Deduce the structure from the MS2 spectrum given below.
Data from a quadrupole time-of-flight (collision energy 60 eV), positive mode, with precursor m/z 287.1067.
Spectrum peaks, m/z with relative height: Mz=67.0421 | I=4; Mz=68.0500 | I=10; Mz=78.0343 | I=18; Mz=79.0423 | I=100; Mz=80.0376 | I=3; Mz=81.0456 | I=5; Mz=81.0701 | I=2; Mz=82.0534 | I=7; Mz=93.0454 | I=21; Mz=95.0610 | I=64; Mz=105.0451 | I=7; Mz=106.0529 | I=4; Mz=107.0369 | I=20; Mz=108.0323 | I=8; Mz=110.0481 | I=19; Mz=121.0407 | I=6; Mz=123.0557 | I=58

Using [M+H]+, the arithmetic 287.1067 - 1.0073 gives 286.0994 Da for M.
Of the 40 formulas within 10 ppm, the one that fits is C12H18N2O4S (+2.4 ppm, RDBE 5).
Annotated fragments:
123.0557 C6H7N2O+, loss of C6H12O3S
107.0369 C6H5NO+, loss of C6H14NO3S
95.0610 C5H7N2+, loss of C7H12O4S
93.0454 C5H5N2+, loss of C7H14O4S
79.0423 C5H5N+, loss of C7H14NO4S
Annotated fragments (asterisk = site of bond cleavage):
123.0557 *Nc1cccnc1OC
107.0369 *c1cccnc1OC
95.0610 *Nc1cccnc1*
93.0454 *Nc1cccnc1*
Final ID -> COc1ncccc1NS(=O)(=O)CC1CCCCO1 | C12H18N2O4S
